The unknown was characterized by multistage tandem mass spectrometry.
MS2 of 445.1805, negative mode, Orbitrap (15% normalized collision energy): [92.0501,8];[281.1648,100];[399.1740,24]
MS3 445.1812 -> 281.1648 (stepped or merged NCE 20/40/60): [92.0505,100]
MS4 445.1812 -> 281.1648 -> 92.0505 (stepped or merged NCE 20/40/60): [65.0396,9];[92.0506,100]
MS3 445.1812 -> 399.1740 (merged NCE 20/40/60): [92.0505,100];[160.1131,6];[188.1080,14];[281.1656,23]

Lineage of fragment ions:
C23H29N2O5S- -(C5H8O4S)-> C18H21N2O- -(C12H15NO)-> C6H6N-
C23H29N2O5S- -(CH2O2)-> C22H27N2O3S-
Which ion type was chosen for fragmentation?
[M+HCOO]-
Molecular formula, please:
C22H28N2O3S
Any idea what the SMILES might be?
CC(C)(C)c1ccc(CN(C(=O)Nc2ccccc2)C2CCS(=O)(=O)C2)cc1
Name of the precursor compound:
1-(4-tert-butylbenzyl)-1-(1,1-dioxidotetrahydrothiophen-3-yl)-3-phenylurea
